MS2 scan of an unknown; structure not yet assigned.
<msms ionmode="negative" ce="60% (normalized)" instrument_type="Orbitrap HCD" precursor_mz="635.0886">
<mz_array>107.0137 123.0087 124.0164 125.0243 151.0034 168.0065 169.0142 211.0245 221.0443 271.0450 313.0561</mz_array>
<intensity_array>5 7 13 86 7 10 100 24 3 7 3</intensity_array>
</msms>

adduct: [M-H]-
neutral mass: 636.0963
precursor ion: C27H23O18-
diagnostic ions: 169.0142 = gallate
formula: C27H24O18
class: Tannins
groups: ester; phenol; alcohol; benzene ring
name: 1,3,6-Tris-o-(3,4,5-trihydroxybenzoyl)hexopyranose
smiles: O=C(OCC1OC(OC(=O)c2cc(O)c(O)c(O)c2)C(O)C(OC(=O)c2cc(O)c(O)c(O)c2)C1O)c1cc(O)c(O)c(O)c1
reported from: Euphorbia lunulata, Euphorbia fischeriana, Euphorbia fischeri
